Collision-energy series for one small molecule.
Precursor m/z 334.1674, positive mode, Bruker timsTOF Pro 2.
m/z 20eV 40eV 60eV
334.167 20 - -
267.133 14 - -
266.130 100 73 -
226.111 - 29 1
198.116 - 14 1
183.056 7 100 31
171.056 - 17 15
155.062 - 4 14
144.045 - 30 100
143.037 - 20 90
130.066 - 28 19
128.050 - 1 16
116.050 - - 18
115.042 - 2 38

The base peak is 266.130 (C16H16N3O+) when the collision energy is low and 144.045 (C9H6NO+) when it is high.
Adduct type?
[M+H]+
Which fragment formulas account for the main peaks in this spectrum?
266.130 C16H16N3O+, 198.116 C13H14N2+, 183.056 C11H7N2O+, 171.056 C10H7N2O+, 155.062 C10H7N2+, 144.045 C9H6NO+, 130.066 C9H8N+, 128.050 C9H6N+
Chemical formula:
C19H19N5O
Predicted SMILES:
N#CCn1c(C(=O)N2CCCC2Cn2cccn2)cc2ccccc21
